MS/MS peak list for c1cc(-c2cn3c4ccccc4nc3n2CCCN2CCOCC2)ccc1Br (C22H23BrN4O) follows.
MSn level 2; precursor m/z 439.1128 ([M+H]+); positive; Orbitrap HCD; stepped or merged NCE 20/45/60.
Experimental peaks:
large, above 30% of base peak:
100.0750	128.1064	439.1123
medium, 5-30%:
324.0132	352.0442
small, below 5%:
70.0645	245.0944	311.0054
